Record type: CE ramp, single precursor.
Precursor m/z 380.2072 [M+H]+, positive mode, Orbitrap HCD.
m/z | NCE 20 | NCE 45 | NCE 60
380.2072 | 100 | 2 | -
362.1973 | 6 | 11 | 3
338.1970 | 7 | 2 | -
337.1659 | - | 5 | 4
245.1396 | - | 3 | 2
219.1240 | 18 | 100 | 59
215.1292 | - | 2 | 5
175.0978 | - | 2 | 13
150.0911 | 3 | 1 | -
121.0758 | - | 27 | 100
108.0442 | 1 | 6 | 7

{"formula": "C21H25N5O2", "smiles": "CC(=O)c1ccc(N2CCN(C(=O)c3cc(N4CCCC4)ncn3)CC2)cc1"}
